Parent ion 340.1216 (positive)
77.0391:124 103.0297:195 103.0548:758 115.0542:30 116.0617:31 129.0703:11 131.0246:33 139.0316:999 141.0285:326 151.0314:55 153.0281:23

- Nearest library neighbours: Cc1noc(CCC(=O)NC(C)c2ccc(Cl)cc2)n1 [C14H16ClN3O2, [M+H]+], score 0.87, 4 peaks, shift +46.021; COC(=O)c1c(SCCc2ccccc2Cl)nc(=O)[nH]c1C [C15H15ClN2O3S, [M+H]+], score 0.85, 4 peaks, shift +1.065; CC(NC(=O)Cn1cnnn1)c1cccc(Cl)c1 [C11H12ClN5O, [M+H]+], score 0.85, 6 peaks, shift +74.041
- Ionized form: [M+H]+
- Composition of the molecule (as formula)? C19H18ClN3O
- Neutral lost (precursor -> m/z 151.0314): C10H11N3O
- Notes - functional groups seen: amide; nitrile; benzene ring; pyridine; aryl chloride
- Give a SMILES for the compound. N#Cc1ccc(C(=O)N(CCc2ccc(Cl)cc2)CC2CC2)nc1
- MS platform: Bruker timsTOF Pro 2
- CE: 40 eV
- Collision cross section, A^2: 176.9
